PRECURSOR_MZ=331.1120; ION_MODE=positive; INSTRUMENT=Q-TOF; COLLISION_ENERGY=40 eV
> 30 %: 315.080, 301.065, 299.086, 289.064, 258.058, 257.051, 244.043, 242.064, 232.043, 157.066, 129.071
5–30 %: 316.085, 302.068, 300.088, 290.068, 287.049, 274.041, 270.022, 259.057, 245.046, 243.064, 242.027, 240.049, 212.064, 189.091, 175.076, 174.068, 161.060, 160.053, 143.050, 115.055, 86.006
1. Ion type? [M+H]+
2. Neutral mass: 330.1038
3. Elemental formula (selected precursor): C17H19N2O3S+
4. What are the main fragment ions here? 315.080 C16H15N2O3S+; 301.065 C15H13N2O3S+; 299.086 C16H15N2O2S+; 289.064 C14H13N2O3S+; 257.051 C14H11NO2S+; 244.043 C13H10NO2S+; 242.064 C14H12NOS+; 129.071 C10H9+
5. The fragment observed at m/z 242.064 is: C14H12NOS+
6. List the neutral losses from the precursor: CH4O (methanol) to 299.086
7. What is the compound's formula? C17H18N2O3S
8. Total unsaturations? 10
9. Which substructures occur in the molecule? amide, phenol, methoxy, benzene ring, thiazole
10. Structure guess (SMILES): s1c(C(=O)NC)cnc1C=Cc1cc(CC=C)c(O)c(OC)c1
